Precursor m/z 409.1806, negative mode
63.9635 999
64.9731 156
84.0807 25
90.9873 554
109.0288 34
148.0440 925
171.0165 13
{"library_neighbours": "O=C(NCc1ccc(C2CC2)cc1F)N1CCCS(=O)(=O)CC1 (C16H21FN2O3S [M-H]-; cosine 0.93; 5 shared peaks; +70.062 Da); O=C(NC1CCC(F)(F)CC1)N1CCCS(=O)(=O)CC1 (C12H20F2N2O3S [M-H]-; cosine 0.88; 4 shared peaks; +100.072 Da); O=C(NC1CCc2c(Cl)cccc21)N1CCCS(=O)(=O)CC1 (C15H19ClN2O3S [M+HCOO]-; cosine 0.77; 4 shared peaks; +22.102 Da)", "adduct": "[M+HCOO]-", "neutral_mass": "364.1821", "formula": "C19H28N2O3S", "smiles": "O=C(NCc1ccc(C2CCCCC2)cc1)N1CCCS(=O)(=O)CC1", "instrument": "Bruker timsTOF Pro 2", "collision_energy": "60 eV", "ccs": "203.5"}
